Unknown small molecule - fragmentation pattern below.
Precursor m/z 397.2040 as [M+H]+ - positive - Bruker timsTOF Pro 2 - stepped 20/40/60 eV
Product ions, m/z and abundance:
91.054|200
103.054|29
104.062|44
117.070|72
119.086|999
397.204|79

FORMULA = C22H25FN4O2
SMILES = CCc1ccc(Cn2nnc(C(=O)NCCc3ccc(F)c(OC)c3)c2C)cc1
